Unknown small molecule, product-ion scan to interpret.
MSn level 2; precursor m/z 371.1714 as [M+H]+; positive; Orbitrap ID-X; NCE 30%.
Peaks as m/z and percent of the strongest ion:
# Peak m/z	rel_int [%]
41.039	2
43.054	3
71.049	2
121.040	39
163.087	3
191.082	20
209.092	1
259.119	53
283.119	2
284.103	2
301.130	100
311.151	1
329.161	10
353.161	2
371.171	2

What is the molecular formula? C19H22N4O4. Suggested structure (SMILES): COc1ccc(NC(C)=O)cc1NC(=O)c1ccnc(NC(=O)C(C)C)c1.
